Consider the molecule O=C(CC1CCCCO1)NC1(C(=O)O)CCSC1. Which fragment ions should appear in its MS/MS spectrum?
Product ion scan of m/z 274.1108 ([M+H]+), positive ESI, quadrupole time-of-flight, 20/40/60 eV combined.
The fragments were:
85.0118 (139), 85.0658 (999), 87.0271 (69), 102.0382 (318), 127.0761 (41), 131.0170 (259), 148.0437 (817), 228.1065 (424), 256.1012 (55), 274.1113 (234)
